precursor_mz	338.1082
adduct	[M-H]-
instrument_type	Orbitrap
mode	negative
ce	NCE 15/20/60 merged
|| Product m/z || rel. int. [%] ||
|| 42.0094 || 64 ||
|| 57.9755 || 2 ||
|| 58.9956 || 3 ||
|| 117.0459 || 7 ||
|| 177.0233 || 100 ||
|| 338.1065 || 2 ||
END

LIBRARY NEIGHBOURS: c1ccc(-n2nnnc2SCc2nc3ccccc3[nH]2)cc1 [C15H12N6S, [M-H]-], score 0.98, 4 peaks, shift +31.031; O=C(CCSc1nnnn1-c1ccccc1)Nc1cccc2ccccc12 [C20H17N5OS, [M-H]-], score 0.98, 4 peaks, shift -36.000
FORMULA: C17H17N5OS
FRAGMENTS: 177.0233 C7H5N4S-
NAME: N-(3-methylphenyl)-3-[(1-phenyl-1H-tetraazol-5-yl)sulfanyl]propanamide
SMILES: Cc1cccc(NC(=O)CCSc2nnnn2-c2ccccc2)c1
